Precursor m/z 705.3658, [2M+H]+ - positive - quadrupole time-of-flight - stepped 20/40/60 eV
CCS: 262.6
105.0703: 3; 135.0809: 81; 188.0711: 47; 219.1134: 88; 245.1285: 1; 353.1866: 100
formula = C21H24N2O3
smiles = COc1ccccc1C(C)N(C)C(=O)c1cccc(N2CCCC2=O)c1
